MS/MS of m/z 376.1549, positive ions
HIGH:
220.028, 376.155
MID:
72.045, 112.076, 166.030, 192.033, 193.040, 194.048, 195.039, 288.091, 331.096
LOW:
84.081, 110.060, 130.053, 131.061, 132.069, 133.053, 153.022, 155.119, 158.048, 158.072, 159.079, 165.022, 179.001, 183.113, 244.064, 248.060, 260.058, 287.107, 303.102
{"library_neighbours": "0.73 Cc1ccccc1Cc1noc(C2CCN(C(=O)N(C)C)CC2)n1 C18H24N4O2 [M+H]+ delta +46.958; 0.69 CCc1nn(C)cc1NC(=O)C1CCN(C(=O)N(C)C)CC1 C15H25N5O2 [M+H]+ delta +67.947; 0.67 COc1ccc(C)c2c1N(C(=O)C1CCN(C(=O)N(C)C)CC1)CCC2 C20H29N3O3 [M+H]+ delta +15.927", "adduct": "[M+H]+", "formula": "C18H22ClN5O2", "fragments": "331.096 C16H16ClN4O2+; 288.091 C15H15ClN3O+; 220.028 C10H7ClN3O+; 194.048 C9H9ClN3+; 193.040 C12H5N2O+; 192.033 C9H7ClN3+; 112.076 C6H10NO+; 72.045 C3H6NO+", "neutral_losses": "C2H7N (dimethylamine or ethylamine) to 331.096", "smiles": "CN(C)C(=O)N1CCC(C(=O)Nc2ccc(-n3ccnc3)c(Cl)c2)CC1", "instrument": "Bruker timsTOF Pro 2", "collision_energy": "20/40/60 eV combined"}
